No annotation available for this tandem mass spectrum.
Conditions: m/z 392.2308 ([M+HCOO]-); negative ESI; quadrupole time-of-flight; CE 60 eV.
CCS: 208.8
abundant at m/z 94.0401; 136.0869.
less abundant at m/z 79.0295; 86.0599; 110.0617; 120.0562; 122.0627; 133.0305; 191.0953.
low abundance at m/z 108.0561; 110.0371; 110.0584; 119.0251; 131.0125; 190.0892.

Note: [M+HCOO]- assumed; M = 392.2308 - 44.9982 = 347.2326 Da.
Candidates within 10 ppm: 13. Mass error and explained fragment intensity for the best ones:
C18H29N5O2 +1.4 ppm, 100%
C15H30FN5O3 -1.9 ppm, 94%
C16H28F3N5 +8.4 ppm, 94%
C13H27F2N9 -9.1 ppm, 94%
Best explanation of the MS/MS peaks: C18H29N5O2 (+1.4 ppm, RDBE 7).
How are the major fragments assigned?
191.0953 C9H11N4O-, loss of C10H19NO3
136.0869 C7H10N3-, loss of C12H20N2O4
122.0627 C7H8NO-, loss of C12H22N4O3
120.0562 C6H6N3-, loss of C13H24N2O4
119.0251 C6H3N2O-, loss of C13H27N3O3
110.0617 C6H8NO-, loss of C13H22N4O3
94.0401 C4H4N3-, loss of C15H26N2O4
86.0599 C4H8NO-, loss of C15H22N4O3
79.0295 C4H3N2-, loss of C15H27N3O4
Bond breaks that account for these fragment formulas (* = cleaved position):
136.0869 *c1ccnnc1NC(C)C
122.0627 *CC1CCCN(C(*)=O)C1
110.0617 *C(=O)N1CCCC(*)C1
94.0401 *Nc1nnccc1*
Conclusion: 2-methyl-N-[(1-{3-[(propan-2-yl)amino]pyridazine-4-carbonyl}piperidin-3-yl)methyl]propanamide, C18H29N5O2, CC(C)Nc1nnccc1C(=O)N1CCCC(CNC(=O)C(C)C)C1.
Stereochemistry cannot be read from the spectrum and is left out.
